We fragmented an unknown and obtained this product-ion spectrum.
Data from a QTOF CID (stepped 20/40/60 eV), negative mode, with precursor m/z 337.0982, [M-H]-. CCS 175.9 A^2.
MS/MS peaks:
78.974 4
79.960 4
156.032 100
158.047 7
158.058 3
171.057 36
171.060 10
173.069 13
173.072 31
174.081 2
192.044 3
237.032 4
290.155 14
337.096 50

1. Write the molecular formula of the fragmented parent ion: C14H17N4O4S-
2. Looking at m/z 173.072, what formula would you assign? C10H9N2O-
3. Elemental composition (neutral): C14H18N4O4S
4. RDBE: 8
5. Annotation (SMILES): COc1ccccc1-n1cc(S(=O)(=O)N(C)C(C)C(N)=O)cn1
